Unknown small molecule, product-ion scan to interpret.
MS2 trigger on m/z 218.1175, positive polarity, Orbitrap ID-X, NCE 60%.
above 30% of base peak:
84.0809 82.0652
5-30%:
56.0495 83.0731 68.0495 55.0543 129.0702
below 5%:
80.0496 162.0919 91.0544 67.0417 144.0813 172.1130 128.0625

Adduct [M+H]+ -> M = 218.1175 - 1.0073 = 217.1102 Da
Candidates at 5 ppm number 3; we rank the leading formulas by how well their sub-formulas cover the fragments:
C13H15NO2 -0.3 ppm, 99%
C8H16ClN5 +3.7 ppm, 95%
C6H15N7S -3.4 ppm, 94%
Second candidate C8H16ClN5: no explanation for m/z 129.0702. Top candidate C13H15NO2: C10H9+.
Given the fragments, C13H15NO2 is the most plausible formula (-0.3 ppm; RDBE 7).
Interpreting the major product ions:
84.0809 C5H10N+, loss of C8H6O2; tetrahydropyridinium (piperidine type)
83.0731 C5H9N+, loss of C8H7O2
82.0652 C5H8N+, loss of C8H8O2
68.0495 C4H6N+, loss of C9H10O2
56.0495 C3H6N+, loss of C10H10O2
Fragment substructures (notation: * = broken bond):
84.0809 *C1CCCCN1*
83.0731 *C1CCCCN1*
82.0652 *C1CCCCN1*
Assign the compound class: Indolizidines
Source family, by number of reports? Phyllanthaceae
With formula C13H15NO2, the structure that explains the spectrum is C1CCCN2C3C=CC4=CC(=O)OC4(C3)C12.
